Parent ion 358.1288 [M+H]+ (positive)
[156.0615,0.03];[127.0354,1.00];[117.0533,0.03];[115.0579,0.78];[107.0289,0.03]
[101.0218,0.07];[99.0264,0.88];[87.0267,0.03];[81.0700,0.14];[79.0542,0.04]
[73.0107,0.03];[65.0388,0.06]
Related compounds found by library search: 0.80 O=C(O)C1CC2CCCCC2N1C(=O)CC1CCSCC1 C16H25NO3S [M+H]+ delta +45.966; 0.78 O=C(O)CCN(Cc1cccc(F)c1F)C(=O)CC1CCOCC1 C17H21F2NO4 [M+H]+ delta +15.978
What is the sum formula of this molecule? C17H21F2NO3S
PRECURSOR_FORMULA: C17H22F2NO3S+
Give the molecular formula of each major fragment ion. 127.0354 C7H5F2+, 115.0579 C6H11S+, 99.0264 C5H7S+
Note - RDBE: 7
What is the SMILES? O=C(O)CCN(Cc1cccc(F)c1F)C(=O)CC1CCSCC1
Instrument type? Bruker timsTOF Pro 2
Collision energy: 60 eV
CCS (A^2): 181.4
